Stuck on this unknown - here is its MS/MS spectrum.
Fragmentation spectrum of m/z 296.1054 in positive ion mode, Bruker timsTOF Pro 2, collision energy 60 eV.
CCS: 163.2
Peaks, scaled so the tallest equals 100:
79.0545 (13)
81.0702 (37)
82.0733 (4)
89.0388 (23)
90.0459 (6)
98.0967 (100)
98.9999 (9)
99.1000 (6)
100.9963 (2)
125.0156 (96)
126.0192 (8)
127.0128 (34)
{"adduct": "[M+H]+", "fragments": "125.0156 C7H6Cl+, 98.0967 C6H12N+, 81.0702 C6H9+", "formula": "C15H18ClNO3", "groups": "carboxylic acid; amide; benzene ring; aryl chloride", "smiles": "O=C(Cc1ccc(Cl)cc1)NC1(C(=O)O)CCCCC1"}
